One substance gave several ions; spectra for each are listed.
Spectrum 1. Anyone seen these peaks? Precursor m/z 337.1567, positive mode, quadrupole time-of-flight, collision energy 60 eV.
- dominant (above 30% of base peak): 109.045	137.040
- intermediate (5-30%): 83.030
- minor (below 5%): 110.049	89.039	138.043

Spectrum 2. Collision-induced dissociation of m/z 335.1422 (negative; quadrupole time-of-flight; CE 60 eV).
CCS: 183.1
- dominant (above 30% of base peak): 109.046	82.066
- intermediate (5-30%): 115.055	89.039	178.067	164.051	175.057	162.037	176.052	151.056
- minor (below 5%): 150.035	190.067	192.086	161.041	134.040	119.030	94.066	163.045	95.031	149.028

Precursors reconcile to 336.1494 from 337.1567 as [M+H]+; 336.1495 from 335.1422 as [M-H]-.
- Composition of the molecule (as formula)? C17H21FN2O4
- Label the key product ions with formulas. from the [M-H]- precursor, 178.067 C10H9FNO-, 164.051 C9H7FNO-, 109.046 C7H6F-, 89.039 C7H5-, 82.066 C5H8N-
- Proposed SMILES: Cc1cc(F)ccc1C(=O)N1CCN(C2(C(=O)O)CCOC2)CC1
